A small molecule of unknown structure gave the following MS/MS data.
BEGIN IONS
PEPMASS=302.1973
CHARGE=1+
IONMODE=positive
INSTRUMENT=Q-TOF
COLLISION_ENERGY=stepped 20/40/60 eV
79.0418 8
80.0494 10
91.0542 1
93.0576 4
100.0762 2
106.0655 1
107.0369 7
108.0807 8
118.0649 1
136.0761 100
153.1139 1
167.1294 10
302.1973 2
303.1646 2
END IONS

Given [M+H]+, one obtains M = 302.1973 - 1.0073 = 301.1900 Da.
Q: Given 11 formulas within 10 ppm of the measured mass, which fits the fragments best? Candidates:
C16H23N5O -0.8 ppm, 99%
C13H24FN5O2 -4.6 ppm, 98%
C14H28N3O2P -6.3 ppm, 98%
Top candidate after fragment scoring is C16H23N5O at -0.8 ppm with RDBE 8.
Peak-by-peak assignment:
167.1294 C8H15N4+, loss of C8H9NO
136.0761 C8H10NO+, loss of C8H14N4
108.0807 C7H10N+, loss of C9H14N4O
93.0576 C6H7N+, loss of C10H17N4O
80.0494 C5H6N+, loss of C11H18N4O
79.0418 C5H5N+, loss of C11H19N4O
Observed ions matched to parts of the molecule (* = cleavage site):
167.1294 *N1CCCC(Cn2ccnn2)C1
136.0761 *C(=O)c1cc[nH]c1CCC
108.0807 *c1cc[nH]c1CCC
93.0576 *CCc1[nH]ccc1*
It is 1-(2-propyl-1H-pyrrole-3-carbonyl)-3-[(1H-1,2,3-triazol-1-yl)methyl]piperidine, C16H23N5O; SMILES string CCCc1[nH]ccc1C(=O)N1CCCC(Cn2ccnn2)C1.
Note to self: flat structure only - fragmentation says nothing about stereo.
